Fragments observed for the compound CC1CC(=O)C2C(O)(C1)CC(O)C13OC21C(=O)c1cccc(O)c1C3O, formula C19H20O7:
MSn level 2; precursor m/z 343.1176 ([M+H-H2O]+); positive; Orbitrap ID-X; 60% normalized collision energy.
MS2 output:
- 65.0383; I=37
- 69.0332; I=100
- 107.0491; I=11
- 121.0283; I=21
- 149.0233; I=74
- 165.0700; I=13
- 181.0647; I=22
- 202.0777; I=12
- 209.0600; I=38
- 211.0764; I=17
- 215.0856; I=15
- 218.0730; I=17
- 233.0956; I=15
- 237.0548; I=24
- 279.1024; I=21
